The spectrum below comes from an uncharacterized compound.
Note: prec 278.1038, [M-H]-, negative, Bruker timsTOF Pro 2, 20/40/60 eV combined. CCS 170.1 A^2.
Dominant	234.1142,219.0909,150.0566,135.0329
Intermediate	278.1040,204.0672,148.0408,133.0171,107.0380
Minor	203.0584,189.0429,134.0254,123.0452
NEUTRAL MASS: 279.1107
FORMULA: C14H17NO5
RDBE: 7
SMILES: O=C(NCc1ccc(OC)c(OC)c1)C1(C(=O)O)CC1
